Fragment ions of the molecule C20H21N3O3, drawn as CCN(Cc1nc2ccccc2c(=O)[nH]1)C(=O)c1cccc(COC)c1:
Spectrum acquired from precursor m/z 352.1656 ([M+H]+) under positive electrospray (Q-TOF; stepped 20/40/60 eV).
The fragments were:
Major (above 30% of base peak) at m/z 89.0388 / 149.0604.
Moderate (5-30%) at m/z 91.0546 / 119.0498 / 121.0654 / 320.1399 / 352.1657.
Minor (below 5%) at m/z 77.0389 / 334.1543.
CCS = 187.9
